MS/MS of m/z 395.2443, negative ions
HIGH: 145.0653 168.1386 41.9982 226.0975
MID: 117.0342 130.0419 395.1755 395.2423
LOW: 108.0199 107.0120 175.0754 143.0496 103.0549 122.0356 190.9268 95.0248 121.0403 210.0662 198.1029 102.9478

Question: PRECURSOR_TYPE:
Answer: [M-H]-
Question: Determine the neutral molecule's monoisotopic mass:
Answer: 396.2525
Question: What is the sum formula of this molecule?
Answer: C23H32N4O2
Question: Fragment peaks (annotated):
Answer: 226.0975 C13H12N3O-; 168.1386 C10H18NO-; 145.0653 C10H9O-; 108.0199 C4H2N3O-; 41.9982 CNO-
Question: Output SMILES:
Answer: CC(C)C1CCC(C(=O)NC(Cc2ccccc2)C(=O)Nc2cnn(C)c2)CC1
Question: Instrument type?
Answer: Orbitrap ID-X, MSn scans merged into one pseudo-MS2
Question: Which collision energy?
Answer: stepped or merged NCE 20/40/45/60
